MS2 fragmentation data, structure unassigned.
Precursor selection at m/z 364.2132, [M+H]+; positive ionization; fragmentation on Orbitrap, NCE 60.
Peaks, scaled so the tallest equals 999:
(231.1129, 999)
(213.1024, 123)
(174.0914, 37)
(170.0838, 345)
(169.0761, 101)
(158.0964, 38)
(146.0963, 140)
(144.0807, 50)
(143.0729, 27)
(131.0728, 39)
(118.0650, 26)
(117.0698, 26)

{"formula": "C21H25N5O", "smiles": "Cc1cc(C)cc(-n2nc(C(=O)N3CCCCC3c3cn[nH]c3)cc2C)c1"}
